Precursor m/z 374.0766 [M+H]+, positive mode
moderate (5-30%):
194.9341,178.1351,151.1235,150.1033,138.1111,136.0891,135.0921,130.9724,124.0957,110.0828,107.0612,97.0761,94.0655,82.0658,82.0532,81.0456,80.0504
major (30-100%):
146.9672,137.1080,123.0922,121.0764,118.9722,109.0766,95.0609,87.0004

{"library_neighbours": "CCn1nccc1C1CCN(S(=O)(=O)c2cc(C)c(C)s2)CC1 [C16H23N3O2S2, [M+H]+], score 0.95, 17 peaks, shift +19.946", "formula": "C15H20ClN3O2S2", "precursor_ion": "C15H21ClN3O2S2+", "fragments": "123.0922 C7H11N2+, 118.9722 C4H4ClS+, 95.0609 C5H7N2+", "rdbe": "7", "smiles": "CCn1nccc1C1CCN(S(=O)(=O)c2cc(C)c(Cl)s2)CC1", "instrument": "Bruker timsTOF Pro 2", "collision_energy": "60 eV", "ccs": "190.6"}
